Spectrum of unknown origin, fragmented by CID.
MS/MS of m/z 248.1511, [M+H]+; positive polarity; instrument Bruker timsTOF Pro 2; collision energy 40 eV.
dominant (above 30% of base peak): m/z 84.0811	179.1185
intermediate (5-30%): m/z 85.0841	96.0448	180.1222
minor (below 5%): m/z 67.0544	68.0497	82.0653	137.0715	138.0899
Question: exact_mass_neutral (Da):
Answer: 247.1433
Question: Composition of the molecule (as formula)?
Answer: C12H17N5O
Question: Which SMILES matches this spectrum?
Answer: N#CCCCC(=O)N1CCCC1Cn1ccnn1
